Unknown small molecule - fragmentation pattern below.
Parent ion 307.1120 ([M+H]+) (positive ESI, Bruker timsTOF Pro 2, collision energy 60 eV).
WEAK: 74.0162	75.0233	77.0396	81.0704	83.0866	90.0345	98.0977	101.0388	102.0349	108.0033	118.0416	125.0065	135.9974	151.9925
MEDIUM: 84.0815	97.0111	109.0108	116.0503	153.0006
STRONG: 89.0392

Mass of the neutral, [M+H]+ basis: 307.1120 - 1.0073 = 306.1047 Da
Searched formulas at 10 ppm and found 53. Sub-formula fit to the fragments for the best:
C12H19FN2O4S -0.8 ppm, 98%
C15H18N2O3S +3.0 ppm, 100%
C13H15FN6S -5.1 ppm, 93%
C9H19N6O2PS +6.3 ppm, 100%
Parsimony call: C15H18N2O3S (+3.0 ppm, RDBE 8) beats C9H19N6O2PS, which covers the fragments equally but needs more heteroatom kinds.
Identify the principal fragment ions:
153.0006 C7H5O2S+, loss of C8H14N2O
125.0065 C6H5OS+, loss of C9H14N2O2
116.0503 C8H6N+, loss of C7H13NO3S
97.0111 C5H5S+, loss of C10H14N2O3
84.0815 C5H10N+, loss of C10H9NO3S
83.0866 C6H11+, loss of C9H8N2O3S
The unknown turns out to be 5-{2-[(2,2-dimethylpyrrolidin-1-yl)sulfonyl]phenyl}-1,2-oxazole; its formula is C15H18N2O3S and its SMILES is CC1(C)CCCN1S(=O)(=O)c1ccccc1-c1ccno1.
